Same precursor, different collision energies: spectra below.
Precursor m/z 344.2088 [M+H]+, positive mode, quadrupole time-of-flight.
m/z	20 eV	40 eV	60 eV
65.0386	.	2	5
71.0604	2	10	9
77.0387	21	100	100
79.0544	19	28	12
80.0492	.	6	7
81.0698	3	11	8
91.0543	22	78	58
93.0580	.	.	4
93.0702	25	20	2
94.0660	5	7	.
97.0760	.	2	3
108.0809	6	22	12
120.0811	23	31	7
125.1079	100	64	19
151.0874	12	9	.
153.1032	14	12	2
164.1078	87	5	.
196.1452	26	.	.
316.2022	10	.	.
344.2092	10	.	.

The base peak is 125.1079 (C7H13N2+) when the collision energy is low and 77.0387 (C6H5+) when it is high.
Question: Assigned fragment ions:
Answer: 196.1452 C10H18N3O+; 164.1078 C10H14NO+; 153.1032 C8H13N2O+; 151.0874 C8H11N2O+; 125.1079 C7H13N2+; 120.0811 C8H10N+; 108.0809 C7H10N+; 93.0702 C7H9+
Question: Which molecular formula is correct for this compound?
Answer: C18H25N5O2
Question: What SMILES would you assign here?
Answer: C#CCCC1(CCC(=O)NC(C)c2nc(C3CCCCC3)no2)N=N1
